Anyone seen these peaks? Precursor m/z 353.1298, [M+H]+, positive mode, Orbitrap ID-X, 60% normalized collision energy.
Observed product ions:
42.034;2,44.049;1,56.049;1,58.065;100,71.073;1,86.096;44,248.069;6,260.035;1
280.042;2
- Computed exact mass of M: 352.1221
- Assign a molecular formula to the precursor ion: C18H20F3N2S+
- Can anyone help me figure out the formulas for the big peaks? 248.069 C14H9F3N+, 86.096 C5H12N+, 58.065 C3H8N+
- Formula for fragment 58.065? C3H8N+
- The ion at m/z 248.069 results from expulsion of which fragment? C4H11NS
- List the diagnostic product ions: 58.065 = dimethyliminium
- State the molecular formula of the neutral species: C18H19F3N2S
- Degree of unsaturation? 9
- Compound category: Benzothiazines / Phenothiazines
- Which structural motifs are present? tertiary amine, aniline nitrogen, benzene ring, trifluoromethyl
- Canonical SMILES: CN(C)CCCN1c2ccccc2Sc2ccc(C(F)(F)F)cc21
- Compound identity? triflupromazine
